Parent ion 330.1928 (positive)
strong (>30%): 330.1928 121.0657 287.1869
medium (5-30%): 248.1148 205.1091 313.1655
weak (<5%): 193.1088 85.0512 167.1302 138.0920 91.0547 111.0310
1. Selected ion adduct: [M+H]+
2. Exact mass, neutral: 329.1852
3. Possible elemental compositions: C9H25ClFN9O (+0.2 ppm), C17H23N5O2 (+1.1 ppm), C11H28ClN5O4 (+7.7 ppm); 27 CHNOPSFCl formulas within 10 ppm
4. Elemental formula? C17H23N5O2
5. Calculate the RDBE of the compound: 9
6. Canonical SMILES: COc1cccc(CNC(=O)Nc2ncn(C3CCCCC3)n2)c1
7. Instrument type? Bruker timsTOF Pro 2
8. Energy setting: 20 eV
9. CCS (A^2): 186.7
